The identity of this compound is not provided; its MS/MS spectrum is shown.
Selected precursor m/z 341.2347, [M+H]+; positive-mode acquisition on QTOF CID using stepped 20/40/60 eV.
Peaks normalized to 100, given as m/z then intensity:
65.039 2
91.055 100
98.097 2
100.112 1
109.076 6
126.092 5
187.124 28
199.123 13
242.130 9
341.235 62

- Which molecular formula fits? C20H28N4O
- Molecular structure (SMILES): Cc1nn(Cc2ccccc2)c(C)c1CNC(=O)N1CCCCCC1
